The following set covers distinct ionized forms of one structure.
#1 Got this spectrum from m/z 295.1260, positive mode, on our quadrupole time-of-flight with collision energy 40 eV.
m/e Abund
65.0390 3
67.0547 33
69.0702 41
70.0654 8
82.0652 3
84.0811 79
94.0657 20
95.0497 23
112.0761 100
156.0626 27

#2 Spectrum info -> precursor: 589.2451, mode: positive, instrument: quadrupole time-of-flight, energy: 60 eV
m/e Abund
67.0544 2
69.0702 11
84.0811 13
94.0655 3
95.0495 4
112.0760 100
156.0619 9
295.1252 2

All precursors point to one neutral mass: 294.1187 from 295.1260 as [M+H]+; 294.1189 from 589.2451 as [2M+H]+.
FORMULA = C15H16F2N2O2
FRAGMENTS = from the [M+H]+ precursor, 156.0626 C8H8F2N+; 112.0761 C6H10NO+; 84.0811 C5H10N+; 69.0702 C5H9+; 67.0547 C5H7+
SMILES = O=C1CCCCC(C(=O)N2CCc3c(F)ccc(F)c32)N1
